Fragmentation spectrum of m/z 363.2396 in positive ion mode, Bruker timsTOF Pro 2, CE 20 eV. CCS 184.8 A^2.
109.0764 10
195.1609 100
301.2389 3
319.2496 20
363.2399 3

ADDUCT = [M+H]+
FORMULA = C19H30N4O3
NEUTRAL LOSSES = CO2 (carbon dioxide) to 319.2496
SMILES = CCn1ccnc1CN1CCN(C(=O)C2(C(=O)O)CCCCCC2)CC1
